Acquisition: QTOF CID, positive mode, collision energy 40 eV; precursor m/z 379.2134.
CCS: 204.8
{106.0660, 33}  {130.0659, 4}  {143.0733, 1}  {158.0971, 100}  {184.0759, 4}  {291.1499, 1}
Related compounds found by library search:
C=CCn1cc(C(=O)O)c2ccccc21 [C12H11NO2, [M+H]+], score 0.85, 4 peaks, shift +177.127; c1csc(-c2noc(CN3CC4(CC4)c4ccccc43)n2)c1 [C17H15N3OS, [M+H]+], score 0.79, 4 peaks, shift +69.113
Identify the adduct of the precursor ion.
[M+H]+
Formula:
C22H26N4O2
Assigned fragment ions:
184.0759 C12H10NO+; 158.0971 C11H12N+; 130.0659 C9H8N+; 106.0660 C7H8N+
Total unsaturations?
12
Substance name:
2-(1-ethyl-1H-indol-3-yl)-N-(4-{[(ethylcarbamoyl)amino]methyl}phenyl)acetamide
Assigned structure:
CCNC(=O)NCc1ccc(NC(=O)Cc2cn(CC)c3ccccc23)cc1
